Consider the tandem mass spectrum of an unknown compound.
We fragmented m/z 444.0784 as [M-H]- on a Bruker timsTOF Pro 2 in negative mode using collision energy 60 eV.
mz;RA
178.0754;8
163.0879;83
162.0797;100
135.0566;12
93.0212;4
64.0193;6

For [M-H]- the neutral molecule weighs 444.0784 + 1.0073 = 445.0857.
305 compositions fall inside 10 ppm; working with C21H20ClN3O4S (-1.4 ppm; RDBE 13).
Fragment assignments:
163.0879 C9H11N2O-, loss of C12H8ClNO3S
135.0566 C7H7N2O-, loss of C14H12ClNO3S
64.0193 C4H2N-, loss of C17H17ClN2O4S
Interpreted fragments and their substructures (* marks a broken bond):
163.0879 *c1c[nH]c(C(=O)N2CCCC2)c1
64.0193 *c1c[nH]c(*)c1
Identified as O=C(c1cc(S(=O)(=O)Nc2ccc(Oc3ccccc3Cl)cc2)c[nH]1)N1CCCC1 (molecular formula C21H20ClN3O4S).
